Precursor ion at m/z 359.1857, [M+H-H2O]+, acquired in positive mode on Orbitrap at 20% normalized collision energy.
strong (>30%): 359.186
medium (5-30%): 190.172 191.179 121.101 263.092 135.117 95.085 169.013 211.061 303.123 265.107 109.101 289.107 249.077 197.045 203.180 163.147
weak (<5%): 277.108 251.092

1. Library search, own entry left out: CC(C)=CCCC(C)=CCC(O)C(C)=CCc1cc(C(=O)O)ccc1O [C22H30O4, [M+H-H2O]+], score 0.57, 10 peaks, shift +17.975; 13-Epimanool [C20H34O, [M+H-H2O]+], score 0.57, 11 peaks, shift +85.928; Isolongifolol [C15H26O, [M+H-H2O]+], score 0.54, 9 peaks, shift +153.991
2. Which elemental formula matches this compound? C21H28O6
3. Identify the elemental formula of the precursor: C21H27O5+
4. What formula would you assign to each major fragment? 263.092 C14H15O5+, 191.179 C14H23+, 190.172 C14H22+, 135.117 C10H15+, 121.101 C9H13+
5. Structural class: Organoheterocyclic compounds / Naphthopyrans
6. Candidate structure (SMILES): c1c(C(=O)O)oc2c(c1=O)CC1C(C)(CCC3C(C)(C)C(O)CCC13C)O2
